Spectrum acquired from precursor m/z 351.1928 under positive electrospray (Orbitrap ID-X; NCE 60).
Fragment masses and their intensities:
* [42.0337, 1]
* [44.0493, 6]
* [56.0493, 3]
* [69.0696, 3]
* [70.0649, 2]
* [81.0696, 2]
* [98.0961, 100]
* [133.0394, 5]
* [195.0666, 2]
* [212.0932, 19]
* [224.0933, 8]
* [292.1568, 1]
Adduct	[M+H]+
Formula	C19H22N6O
Smiles	CC(=O)N1CCC(CNc2ncnc3c2ncn3-c2ccccc2)CC1
Name	1-(4-{[(9-phenyl-9H-purin-6-yl)amino]methyl}piperidin-1-yl)ethan-1-one
